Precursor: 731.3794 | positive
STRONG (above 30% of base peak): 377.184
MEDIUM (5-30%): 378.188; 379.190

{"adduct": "[2M+Na]+", "formula": "C21H26N2O3", "fragments": "377.184 C21H26N2NaO3+", "rdbe": "10", "instrument": "Bruker timsTOF Pro 2", "collision_energy": "60 eV", "ccs": "279.9"}
